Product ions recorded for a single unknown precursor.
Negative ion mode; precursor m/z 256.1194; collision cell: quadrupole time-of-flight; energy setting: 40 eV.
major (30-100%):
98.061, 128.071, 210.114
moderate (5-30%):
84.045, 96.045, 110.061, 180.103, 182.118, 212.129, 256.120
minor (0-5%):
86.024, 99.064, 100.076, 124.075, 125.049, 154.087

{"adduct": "[M-H]-", "neutral_mass": "257.1263", "fragments": "212.129 C11H18NO3-; 210.114 C11H16NO3-; 182.118 C10H16NO2-; 180.103 C10H14NO2-; 128.071 C6H10NO2-; 110.061 C6H8NO-; 98.061 C5H8NO-; 96.045 C5H6NO-", "neutral_losses": "CO2 (carbon dioxide) to 212.129, CH2O2 (formic acid (or H2O + CO)) to 210.114", "formula": "C12H19NO5", "rdbe": "4", "smiles": "CC1(C(=O)N2CCCC(O)(C(=O)O)C2)CCCO1"}
